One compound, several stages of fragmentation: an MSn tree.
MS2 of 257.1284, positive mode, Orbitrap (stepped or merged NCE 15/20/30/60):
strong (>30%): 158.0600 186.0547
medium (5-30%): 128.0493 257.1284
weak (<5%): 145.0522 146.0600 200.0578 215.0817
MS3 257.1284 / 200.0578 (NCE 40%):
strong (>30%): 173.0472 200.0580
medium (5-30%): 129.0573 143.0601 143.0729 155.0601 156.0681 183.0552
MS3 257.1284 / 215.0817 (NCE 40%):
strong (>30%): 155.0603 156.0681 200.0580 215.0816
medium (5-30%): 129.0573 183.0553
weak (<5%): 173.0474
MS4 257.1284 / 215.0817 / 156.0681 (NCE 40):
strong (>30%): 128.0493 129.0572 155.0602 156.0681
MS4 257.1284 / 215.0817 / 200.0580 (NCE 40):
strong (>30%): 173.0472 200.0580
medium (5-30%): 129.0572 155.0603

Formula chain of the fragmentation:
C15H17N2O2+, minus C4H9 gives C11H8N2O2+
C15H17N2O2+, minus C3H6 gives C12H11N2O2+, minus C2H3O2 gives C10H8N2+
C15H17N2O2+, minus C3H6 gives C12H11N2O2+, minus CH3 gives C11H8N2O2+
What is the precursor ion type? [M+H]+. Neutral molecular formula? C15H16N2O2. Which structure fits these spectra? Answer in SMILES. CC1CN(C(=O)COc2cccc3cccnc23)C1.
